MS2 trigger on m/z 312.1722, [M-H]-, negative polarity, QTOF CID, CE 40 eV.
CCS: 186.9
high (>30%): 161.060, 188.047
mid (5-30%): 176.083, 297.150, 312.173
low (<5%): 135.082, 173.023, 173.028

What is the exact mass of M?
313.1790
Assign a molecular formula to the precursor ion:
C18H22N3O2-
What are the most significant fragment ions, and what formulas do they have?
297.150 C17H19N3O2-; 188.047 C9H6N3O2-; 176.083 C9H10N3O-
Any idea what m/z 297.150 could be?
C17H19N3O2-
Neutral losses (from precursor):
CH3 (a methyl radical) to 297.150
Formula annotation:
C18H23N3O2
DBE:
9
Which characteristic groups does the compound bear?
amide; benzene ring; imidazole
Write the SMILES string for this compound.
Cn1c(=O)n(C)c2cc(NC(=O)CC3CC4CCC3C4)ccc21
